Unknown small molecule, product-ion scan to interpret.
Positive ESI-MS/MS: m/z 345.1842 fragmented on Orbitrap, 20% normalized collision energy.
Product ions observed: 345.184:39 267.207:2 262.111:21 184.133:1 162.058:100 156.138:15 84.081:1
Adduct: [M+H]+
Formula: C16H28N2O4S
Smiles: CS(=O)(=O)N1CCCCC1C(=O)N1CCC(C2CCOCC2)C1
